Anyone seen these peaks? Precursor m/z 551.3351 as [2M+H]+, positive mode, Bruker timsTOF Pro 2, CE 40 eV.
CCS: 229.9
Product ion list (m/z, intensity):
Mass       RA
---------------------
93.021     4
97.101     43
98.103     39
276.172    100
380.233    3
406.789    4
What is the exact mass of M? 275.1634. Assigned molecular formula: C15H21N3O2. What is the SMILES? CCCc1nc(-c2noc(C3CCCC3(C)C)n2)co1.
